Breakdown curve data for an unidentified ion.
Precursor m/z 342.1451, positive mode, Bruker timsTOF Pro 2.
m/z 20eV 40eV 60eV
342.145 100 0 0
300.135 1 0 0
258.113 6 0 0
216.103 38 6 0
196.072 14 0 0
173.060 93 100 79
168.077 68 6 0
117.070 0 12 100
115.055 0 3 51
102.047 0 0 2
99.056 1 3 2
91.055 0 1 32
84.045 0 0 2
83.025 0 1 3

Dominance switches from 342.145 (C18H20N3O4+) to 117.070 (C9H9+) across the collision energy range.
Ion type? [M+H]+
List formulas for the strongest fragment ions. 216.103 C13H14NO2+, 196.072 C8H10N3O3+, 173.060 C11H9O2+, 168.077 C7H10N3O2+, 117.070 C9H9+, 115.055 C9H7+
Molecular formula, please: C18H19N3O4
Please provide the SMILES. c1(C2CN(C(=O)c3cc4cc(C)c(C)cc4o3)CCO2)nnc(C)o1
Library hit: 4-(5,6-dimethyl-1-benzofuran-2-carbonyl)-2-(5-methyl-1,3,4-oxadiazol-2-yl)morpholine
